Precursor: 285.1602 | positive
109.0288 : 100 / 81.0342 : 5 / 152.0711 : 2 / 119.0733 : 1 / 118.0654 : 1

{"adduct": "[M+H]+", "formula": "C17H20N2O2", "rdbe": "9", "groups": "amide; tertiary amine; benzene ring; piperazine; furan", "smiles": "Cc1ccoc1C(=O)N1CCN(C)CC1c1ccccc1", "name": "4-methyl-1-(3-methylfuran-2-carbonyl)-2-phenylpiperazine", "instrument": "Bruker timsTOF Pro 2", "collision_energy": "60 eV", "ccs": "169.7"}
